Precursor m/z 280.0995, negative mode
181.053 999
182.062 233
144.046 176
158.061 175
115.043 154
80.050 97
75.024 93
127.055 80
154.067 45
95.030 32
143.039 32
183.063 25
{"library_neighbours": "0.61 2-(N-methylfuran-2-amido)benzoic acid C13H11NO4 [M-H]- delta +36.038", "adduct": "[M-H]-", "formula": "C14H16FNO4", "fragments": "182.062 C9H9FNO2-; 158.061 C10H8NO-; 144.046 C9H6NO-; 115.043 C8H5N-; 80.050 C5H6N-", "smiles": "COCC1(C(=O)O)CCCN1C(=O)c1ccccc1F", "instrument": "Bruker timsTOF Pro 2", "collision_energy": "60 eV", "ccs": "160.5"}
